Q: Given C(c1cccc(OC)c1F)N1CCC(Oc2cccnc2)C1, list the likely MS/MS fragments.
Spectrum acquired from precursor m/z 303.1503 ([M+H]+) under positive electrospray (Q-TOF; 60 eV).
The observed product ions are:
# m/z | интенсивность
139.0560 | 100
109.0451 | 90
96.0374 | 77
83.0293 | 39
124.0323 | 26
91.0543 | 23
105.0337 | 19
77.0383 | 18
95.0294 | 9
123.0247 | 7
89.0384 | 5
107.0495 | 2
68.0485 | 2
